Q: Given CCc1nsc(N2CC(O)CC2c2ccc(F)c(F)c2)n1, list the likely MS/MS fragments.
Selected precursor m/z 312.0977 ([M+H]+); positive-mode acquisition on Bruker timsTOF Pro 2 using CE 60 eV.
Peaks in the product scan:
88.023 <69>; 90.002 <24>; 115.055 <11>; 125.040 <6>; 127.036 <81> (C7H5F2+); 133.046 <100>; 140.050 <9>; 143.030 <11>; 145.046 <28>; 151.036 <46> (C9H5F2+); 153.051 <29> (C9H7F2+); 160.056 <13> (C10H7FN+); 163.036 <29> (C10H5F2+); 164.044 <92> (C10H6F2+); 179.055 <46>; 180.062 <20> (C10H8F2N+); 185.052 <6>; 189.038 <6>; 190.046 <10>; 205.058 <47>
